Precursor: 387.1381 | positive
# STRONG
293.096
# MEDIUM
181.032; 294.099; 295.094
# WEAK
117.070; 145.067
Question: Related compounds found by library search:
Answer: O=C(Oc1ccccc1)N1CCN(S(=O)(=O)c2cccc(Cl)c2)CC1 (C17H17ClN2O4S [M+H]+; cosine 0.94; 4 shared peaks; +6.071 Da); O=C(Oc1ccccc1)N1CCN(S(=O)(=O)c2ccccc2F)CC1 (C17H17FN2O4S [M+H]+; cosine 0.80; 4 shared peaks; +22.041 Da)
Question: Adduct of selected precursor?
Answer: [M+H]+
Question: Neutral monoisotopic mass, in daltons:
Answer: 386.1300
Question: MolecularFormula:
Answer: C20H22N2O4S
Question: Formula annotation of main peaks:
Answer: 293.096 C14H17N2O3S+, 181.032 C9H9O2S+, 117.070 C9H9+
Question: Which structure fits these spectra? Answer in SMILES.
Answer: O=C(Oc1ccccc1)N1CCN(S(=O)(=O)c2ccc3c(c2)CCC3)CC1
Question: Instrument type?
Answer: Bruker timsTOF Pro 2
Question: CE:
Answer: 20 eV
Question: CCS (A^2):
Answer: 192.4
